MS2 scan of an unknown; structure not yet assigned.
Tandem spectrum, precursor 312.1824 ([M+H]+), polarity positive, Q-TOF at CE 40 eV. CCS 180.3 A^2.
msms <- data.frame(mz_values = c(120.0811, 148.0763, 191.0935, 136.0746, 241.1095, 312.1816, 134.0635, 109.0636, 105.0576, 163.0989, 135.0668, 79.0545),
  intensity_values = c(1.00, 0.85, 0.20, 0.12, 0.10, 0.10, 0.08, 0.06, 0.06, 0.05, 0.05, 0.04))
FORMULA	C17H21N5O
NAME	3-(dimethylamino)-N-[4-(pyrrolidin-1-yl)pyrimidin-5-yl]benzamide
SMILES	CN(C)c1cccc(C(=O)Nc2cncnc2N2CCCC2)c1
